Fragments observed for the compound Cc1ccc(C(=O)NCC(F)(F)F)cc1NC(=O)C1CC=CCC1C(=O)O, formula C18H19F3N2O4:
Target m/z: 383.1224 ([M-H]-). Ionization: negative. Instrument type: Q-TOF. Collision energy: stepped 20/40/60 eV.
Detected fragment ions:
383.1226: 96
365.1128: 48
339.1332: 15
231.0755: 100
211.0684: 14
191.0630: 49
176.0391: 6
171.0565: 7
151.0402: 51
143.0617: 14
107.0507: 12
86.0053: 6
Ion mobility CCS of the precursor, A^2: 186.8
